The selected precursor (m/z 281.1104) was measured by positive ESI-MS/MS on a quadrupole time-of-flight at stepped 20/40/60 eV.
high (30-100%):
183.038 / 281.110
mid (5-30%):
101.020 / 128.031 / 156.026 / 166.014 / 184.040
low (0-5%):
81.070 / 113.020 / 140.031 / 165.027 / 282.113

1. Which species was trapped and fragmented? [M+H]+
2. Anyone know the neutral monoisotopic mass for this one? 280.1023
3. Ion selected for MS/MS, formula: C14H15F2N2O2+
4. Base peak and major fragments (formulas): 183.038 C8H5F2N2O+; 165.027 C8H3F2N2+
5. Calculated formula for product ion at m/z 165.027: C8H3F2N2+
6. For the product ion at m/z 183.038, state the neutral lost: C6H10O
7. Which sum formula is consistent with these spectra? C14H14F2N2O2
8. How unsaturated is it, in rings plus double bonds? 8
9. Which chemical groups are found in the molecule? alcohol, benzene ring, pyrimidine, aryl fluoride
10. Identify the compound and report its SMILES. O=c1c2cc(F)c(F)cc2ncn1CC1(O)CCCC1
